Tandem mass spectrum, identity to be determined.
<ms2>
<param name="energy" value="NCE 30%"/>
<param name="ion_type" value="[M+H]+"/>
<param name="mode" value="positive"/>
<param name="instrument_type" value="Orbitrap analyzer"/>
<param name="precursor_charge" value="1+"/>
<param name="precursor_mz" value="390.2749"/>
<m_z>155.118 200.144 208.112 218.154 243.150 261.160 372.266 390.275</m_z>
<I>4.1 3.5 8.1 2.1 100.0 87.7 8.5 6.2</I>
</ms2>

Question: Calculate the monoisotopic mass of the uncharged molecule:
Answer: 389.2678
Question: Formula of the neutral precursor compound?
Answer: C22H35N3O3
Question: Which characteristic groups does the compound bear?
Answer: alcohol; tertiary amine; urea; benzene ring; piperidine
Question: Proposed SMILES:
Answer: CC1CC(CNC(=O)NCC2CCN(CC(O)c3ccccc3)CC2)CCO1
